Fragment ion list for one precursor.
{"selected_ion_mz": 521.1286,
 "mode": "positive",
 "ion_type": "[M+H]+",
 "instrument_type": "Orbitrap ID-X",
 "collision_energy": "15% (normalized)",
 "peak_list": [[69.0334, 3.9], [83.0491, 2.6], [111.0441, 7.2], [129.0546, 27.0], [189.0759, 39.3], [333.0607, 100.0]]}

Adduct [M+H]+ -> M = 521.1286 - 1.0073 = 520.1213 Da
Neutral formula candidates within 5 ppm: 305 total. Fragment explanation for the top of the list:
C20H28F4O7S2 +0.1 ppm, 100%
C22H26F2O10S -0.3 ppm, 100%
C24H24O13 -0.7 ppm, 100%
Rather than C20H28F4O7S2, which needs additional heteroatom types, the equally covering C24H24O13 is selected (-0.7 ppm, RDBE 13).
What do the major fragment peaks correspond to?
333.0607 C16H13O8+, loss of C8H12O5
189.0759 C8H13O5+, loss of C16H12O8
129.0546 C6H9O3+, loss of C18H16O10
111.0441 C6H7O2+, loss of C18H18O11
69.0334 C4H5O+, loss of C20H20O12
For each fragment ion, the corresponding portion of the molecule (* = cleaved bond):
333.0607 *Oc1c(-c2cc(O)c(OC)c(O)c2)oc2cc(O)cc(O)c2c1=O
189.0759 *C1OC(C)C(OC(C)=O)C(O)C1O
111.0441 *c1cc(O)c(*)c(O)c1
Which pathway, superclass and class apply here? Shikimates and Phenylpropanoids; Flavonoids; Flavonols
Taxonomic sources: Syzygium cumini
Compound: COc1c(O)cc(-c2oc3cc(O)cc(O)c3c(=O)c2OC2OC(C)C(OC(C)=O)C(O)C2O)cc1O; Formula: C24H24O13
